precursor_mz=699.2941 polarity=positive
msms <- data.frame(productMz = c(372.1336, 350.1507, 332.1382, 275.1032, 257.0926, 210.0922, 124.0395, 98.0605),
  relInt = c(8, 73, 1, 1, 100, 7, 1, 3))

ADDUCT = [2M+H]+
FORMULA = C20H19N3O3
GROUPS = amide, benzene ring
SMILES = Cc1nc(C)c(C(=O)NCc2cccc(C(=O)Nc3ccccc3)c2)o1
INSTRUMENT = Bruker timsTOF Pro 2
COLLISION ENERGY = stepped 20/40/60 eV
CCS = 262.5
